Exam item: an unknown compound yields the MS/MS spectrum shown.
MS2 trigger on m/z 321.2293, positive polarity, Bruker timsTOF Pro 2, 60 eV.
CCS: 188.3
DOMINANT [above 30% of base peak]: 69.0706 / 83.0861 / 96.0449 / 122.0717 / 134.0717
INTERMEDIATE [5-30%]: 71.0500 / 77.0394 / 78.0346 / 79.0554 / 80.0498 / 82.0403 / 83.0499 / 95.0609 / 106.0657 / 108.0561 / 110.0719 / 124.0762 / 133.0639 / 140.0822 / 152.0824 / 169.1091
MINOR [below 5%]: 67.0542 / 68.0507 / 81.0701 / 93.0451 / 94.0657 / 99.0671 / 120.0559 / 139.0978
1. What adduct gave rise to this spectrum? [M+H]+
2. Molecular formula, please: C17H28N4O2
3. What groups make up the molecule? amide
4. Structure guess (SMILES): CC1CC(C(=O)NCc2nnc(C3CCCO3)[nH]2)CC(C)(C)C1
